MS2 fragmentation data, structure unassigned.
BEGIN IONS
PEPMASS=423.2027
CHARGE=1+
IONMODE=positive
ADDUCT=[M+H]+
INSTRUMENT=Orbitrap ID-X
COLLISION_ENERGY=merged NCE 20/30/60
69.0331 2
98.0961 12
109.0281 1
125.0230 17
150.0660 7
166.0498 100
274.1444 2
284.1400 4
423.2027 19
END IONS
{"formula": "C23H26N4O4", "smiles": "COc1cc(=O)n(C)cc1C(=O)N1CCC(Cn2c(C)nc3ccccc3c2=O)CC1"}
